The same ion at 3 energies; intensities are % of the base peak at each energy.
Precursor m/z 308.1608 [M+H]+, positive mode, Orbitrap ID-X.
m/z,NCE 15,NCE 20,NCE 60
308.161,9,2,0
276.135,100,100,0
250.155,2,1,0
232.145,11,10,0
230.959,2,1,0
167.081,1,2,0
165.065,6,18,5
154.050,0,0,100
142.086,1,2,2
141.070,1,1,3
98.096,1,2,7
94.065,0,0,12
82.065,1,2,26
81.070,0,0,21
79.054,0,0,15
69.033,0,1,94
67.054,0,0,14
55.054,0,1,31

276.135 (C14H18N3O3+) rules the low-energy spectrum, and 154.050 (C7H8NO3+) rules the high-energy one.
Formula	C15H21N3O4
Smiles	COC(=O)N1CCC(CNC(=O)c2cc(C3CC3)on2)CC1
